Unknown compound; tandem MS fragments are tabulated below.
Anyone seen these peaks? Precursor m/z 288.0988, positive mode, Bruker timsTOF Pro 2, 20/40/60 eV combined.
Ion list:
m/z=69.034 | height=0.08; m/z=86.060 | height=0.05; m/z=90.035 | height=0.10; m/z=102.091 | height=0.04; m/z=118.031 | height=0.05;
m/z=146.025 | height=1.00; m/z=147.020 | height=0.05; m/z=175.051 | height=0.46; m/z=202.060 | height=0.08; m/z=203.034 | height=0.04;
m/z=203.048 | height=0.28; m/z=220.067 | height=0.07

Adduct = [M+H-CH3OH]+
Formula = C15H17N3O5
Smiles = COC(=O)CC(C)NC(=O)Cn1c(=O)[nH]c2ccccc2c1=O
Name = methyl 3-[2-(2,4-dioxo-1,2,3,4-tetrahydroquinazolin-3-yl)acetamido]butanoate
